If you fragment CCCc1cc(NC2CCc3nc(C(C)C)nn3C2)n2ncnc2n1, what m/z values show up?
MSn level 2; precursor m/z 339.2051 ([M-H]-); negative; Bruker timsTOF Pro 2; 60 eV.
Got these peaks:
176.094 388 C8H10N5-
175.099 33 C9H11N4-
161.083 57 C8H9N4-
160.061 31 C7H6N5-
147.066 24 C7H7N4-
136.087 46 C7H10N3-
135.068 207 C6H7N4-
134.073 67 C7H8N3-
133.053 63 C6H5N4-
124.089 30 C6H10N3-
108.056 41 C5H6N3-
93.022 20
92.051 54
83.037 999
CCS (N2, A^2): 195.5
